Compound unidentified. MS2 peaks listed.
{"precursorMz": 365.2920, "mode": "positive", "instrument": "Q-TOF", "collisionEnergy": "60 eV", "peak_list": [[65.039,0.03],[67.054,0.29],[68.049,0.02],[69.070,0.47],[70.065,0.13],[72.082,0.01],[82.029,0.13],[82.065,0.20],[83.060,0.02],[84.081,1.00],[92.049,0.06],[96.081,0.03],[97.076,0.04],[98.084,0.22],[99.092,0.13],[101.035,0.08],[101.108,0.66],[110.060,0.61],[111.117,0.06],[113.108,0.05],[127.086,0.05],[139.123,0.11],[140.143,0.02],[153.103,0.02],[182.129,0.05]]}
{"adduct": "[M+H]+", "formula": "C20H36N4O2", "smiles": "CC1CCCC(NC(=O)C(=O)N2CCC(N3CCN(C)CC3)CC2)CC1"}
